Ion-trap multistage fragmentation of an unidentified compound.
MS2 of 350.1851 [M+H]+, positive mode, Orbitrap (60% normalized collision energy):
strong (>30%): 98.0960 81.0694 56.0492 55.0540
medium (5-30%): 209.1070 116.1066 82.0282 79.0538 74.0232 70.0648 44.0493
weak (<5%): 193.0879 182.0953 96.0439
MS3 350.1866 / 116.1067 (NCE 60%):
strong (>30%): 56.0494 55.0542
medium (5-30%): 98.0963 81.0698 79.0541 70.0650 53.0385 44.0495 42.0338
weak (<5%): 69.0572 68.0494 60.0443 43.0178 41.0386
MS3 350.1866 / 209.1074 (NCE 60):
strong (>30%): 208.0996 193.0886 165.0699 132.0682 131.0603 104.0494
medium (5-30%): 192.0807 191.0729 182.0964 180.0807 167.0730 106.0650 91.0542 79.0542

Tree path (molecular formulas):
C21H24N3O2+, minus C15H10N2O gives C6H14NO+
C21H24N3O2+, minus C7H11NO2 gives C14H13N2+
formula	C21H23N3O2
smiles	N1(C(=O)Nc2c(-c3ccccc3)[nH]c3ccccc23)CC(O)CCC1C
